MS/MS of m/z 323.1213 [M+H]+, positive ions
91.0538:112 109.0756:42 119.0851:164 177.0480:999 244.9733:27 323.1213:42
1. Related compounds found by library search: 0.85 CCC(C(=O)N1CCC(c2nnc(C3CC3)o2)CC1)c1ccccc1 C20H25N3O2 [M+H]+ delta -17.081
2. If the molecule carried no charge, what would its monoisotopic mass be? 322.1140
3. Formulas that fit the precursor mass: C19H18N2OS (+0.1 ppm), C11H14N8O4 (+0.7 ppm), C18H20ClFO2 (+1.4 ppm), C9H19N6O5P (-4.4 ppm); 30 CHNOPSFCl formulas within 5 ppm
4. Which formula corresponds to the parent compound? C19H18N2OS
5. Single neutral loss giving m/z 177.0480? C10H10O
6. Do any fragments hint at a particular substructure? 91.0538 = benzyl/tropylium
7. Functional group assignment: amide, benzene ring, thiophene
8. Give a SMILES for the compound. CC(CC=NNC(=O)c1csc2ccccc12)c1ccccc1
9. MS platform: Orbitrap ID-X
10. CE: NCE 30
